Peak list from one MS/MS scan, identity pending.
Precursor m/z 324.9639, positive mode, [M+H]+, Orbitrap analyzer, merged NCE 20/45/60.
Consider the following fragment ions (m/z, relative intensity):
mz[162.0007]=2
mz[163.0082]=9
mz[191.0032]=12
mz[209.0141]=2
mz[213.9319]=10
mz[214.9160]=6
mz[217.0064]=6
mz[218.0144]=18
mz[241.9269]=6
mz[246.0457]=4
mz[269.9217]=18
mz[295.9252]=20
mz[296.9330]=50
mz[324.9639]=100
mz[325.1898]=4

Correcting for [M+H]+, the parent compound comes out at 324.9639 - 1.0073 = 323.9566 Da.
Elemental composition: C12H9BrN2O2S, -0.6 ppm, RDBE 9.
Key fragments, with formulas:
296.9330 C10H6BrN2O2S+, loss of ethylene (C2H4)
295.9252 C10H5BrN2O2S+, loss of C2H5
246.0457 C12H10N2O2S+, loss of a bromine radical (Br)
218.0144 C10H6N2O2S+, loss of C2H4Br
217.0064 C10H5N2O2S+, loss of C2H5Br
So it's CCOc1c(Br)ccc2c1sc1nc[nH]c(=O)c12, which fits C12H9BrN2O2S.
